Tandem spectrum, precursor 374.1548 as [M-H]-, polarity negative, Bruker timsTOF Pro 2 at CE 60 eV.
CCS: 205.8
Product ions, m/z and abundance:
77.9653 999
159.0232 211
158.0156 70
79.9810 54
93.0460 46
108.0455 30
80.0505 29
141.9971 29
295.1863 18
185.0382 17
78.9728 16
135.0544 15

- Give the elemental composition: C19H25N3O3S
- Best-matching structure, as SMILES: Cn1cc(S(N)(=O)=O)cc1C(=O)N1CCC(CCc2ccccc2)CC1
